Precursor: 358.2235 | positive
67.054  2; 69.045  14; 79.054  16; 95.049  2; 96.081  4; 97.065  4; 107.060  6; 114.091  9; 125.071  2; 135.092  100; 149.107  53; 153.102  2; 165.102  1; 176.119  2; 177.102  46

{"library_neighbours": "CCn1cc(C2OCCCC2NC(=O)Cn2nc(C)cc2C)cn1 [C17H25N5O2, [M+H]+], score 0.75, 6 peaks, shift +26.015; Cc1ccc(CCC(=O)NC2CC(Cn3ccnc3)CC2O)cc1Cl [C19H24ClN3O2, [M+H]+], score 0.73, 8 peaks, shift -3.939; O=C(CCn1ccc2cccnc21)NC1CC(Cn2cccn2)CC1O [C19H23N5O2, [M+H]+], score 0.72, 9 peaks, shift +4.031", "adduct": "[M+H]+", "candidate_formulas": "C19H27N5O2 (-0.7 ppm), C16H31ClF3N3 (+1.0 ppm), C14H28ClN9 (+1.7 ppm); 15 CHNOPSFCl formulas within 5 ppm", "formula": "C19H27N5O2", "smiles": "O=C(CCc1n[nH]c2c1CCCC2)NC1CC(Cn2cccn2)CC1O", "instrument": "Orbitrap ID-X", "collision_energy": "NCE 60%"}
